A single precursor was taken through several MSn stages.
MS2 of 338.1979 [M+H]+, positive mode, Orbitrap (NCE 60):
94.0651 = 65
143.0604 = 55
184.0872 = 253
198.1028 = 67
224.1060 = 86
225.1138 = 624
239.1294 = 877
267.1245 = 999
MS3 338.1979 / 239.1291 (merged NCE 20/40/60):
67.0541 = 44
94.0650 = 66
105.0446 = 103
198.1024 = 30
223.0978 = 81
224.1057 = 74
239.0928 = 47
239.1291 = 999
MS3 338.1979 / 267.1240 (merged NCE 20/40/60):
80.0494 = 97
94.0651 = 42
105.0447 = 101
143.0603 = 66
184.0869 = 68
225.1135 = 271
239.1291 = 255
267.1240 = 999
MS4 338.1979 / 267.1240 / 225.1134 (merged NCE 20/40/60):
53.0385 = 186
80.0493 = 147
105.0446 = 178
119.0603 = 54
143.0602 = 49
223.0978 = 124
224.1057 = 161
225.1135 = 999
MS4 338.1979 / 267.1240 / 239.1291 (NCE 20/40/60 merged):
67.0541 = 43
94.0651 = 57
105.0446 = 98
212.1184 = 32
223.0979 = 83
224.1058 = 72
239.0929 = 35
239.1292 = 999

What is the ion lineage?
C19H24N5O+, minus C5H9NO gives C14H15N4+
C19H24N5O+, minus C4H9N gives C15H15N4O+, minus C2H2O gives C13H13N4+
C19H24N5O+, minus C4H9N gives C15H15N4O+, minus CO gives C14H15N4+
{"formula": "C19H23N5O", "name": "4-METHYL-2-(PYRIDIN-3-YL)-8-[2-(PYRROLIDIN-1-YL)ETHYL]-5H,6H,7H,8H-PYRIDO[2,3-D]PYRIMIDIN-7-ONE", "smiles": "Cc1nc(-c2cccnc2)nc2c1CCC(=O)N2CCN1CCCC1"}
